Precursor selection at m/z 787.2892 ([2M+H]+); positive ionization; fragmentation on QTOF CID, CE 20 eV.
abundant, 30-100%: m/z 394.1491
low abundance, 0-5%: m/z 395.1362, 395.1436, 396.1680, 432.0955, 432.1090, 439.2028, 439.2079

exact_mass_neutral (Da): 393.1413
Provide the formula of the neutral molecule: C18H18F3N5O2
Annotate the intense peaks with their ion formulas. 394.1491 C18H19F3N5O2+
